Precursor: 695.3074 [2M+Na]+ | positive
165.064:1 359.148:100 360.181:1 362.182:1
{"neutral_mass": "336.1586", "formula": "C19H20N4O2", "precursor_ion": "C38H40N8NaO4+", "groups": "amide; benzene ring; furan", "smiles": "Cc1cccc2cc(C(=O)N3CCCN(c4cccnn4)CC3)oc12", "instrument": "Bruker timsTOF Pro 2", "collision_energy": "60 eV", "ccs": "257.2"}
